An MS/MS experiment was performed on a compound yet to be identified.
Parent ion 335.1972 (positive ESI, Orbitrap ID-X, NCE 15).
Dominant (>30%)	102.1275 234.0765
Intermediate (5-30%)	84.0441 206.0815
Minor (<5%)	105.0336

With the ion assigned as [M+H]+, the free molecule has mass 335.1972 - 1.0073 = 334.1899.
12 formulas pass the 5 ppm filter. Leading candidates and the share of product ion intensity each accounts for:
C11H26N8O2S -0.1 ppm, 99%
C18H26N2O4 +2.0 ppm, 100%
C16H28F2N2OS +2.6 ppm, 99%
C13H27ClN6O2 +4.6 ppm, 99%
Top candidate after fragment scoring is C18H26N2O4 at +2.0 ppm with RDBE 7.
Can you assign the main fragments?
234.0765 C12H12NO4+, loss of C6H15N
206.0815 C11H12NO3+, loss of C7H15NO
102.1275 C6H16N+, loss of C12H11NO4
84.0441 C4H6NO+, loss of C14H21NO3
Substructure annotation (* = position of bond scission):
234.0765 *C(=O)C(CCC(=O)O)NC(=O)c1ccccc1
206.0815 *C(CCC(=O)O)NC(=O)c1ccccc1
102.1275 *N(CCC)CCC
Final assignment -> proglumide, C18H26N2O4, CCCN(CCC)C(=O)C(CCC(=O)O)NC(=O)c1ccccc1
